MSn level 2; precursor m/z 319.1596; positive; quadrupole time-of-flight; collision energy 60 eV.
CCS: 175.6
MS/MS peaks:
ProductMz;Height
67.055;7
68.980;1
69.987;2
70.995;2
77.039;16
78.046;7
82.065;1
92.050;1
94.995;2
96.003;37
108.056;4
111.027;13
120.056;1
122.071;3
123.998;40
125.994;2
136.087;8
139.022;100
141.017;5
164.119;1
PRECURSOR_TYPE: [M+H]+. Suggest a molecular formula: C16H22N4OS. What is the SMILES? CCc1ccc(C(=O)N2CCC(c3nncn3CC)CC2)s1.
